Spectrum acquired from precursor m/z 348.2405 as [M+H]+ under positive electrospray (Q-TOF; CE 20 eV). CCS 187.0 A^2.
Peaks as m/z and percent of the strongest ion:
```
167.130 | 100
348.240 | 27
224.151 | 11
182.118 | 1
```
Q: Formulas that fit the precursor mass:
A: C18H29N5O2 (+3.2 ppm), C15H33N5O2S (-6.5 ppm), C13H29F4N5O (+6.9 ppm); 12 CHNOPSFCl formulas within 10 ppm
Q: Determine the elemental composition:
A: C18H29N5O2
Q: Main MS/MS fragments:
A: 224.151 C10H18N5O+, 167.130 C8H15N4+
Q: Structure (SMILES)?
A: Cc1nc(C2CCCN(C(=O)CNC(=O)CCC3CCCC3)C2)n[nH]1
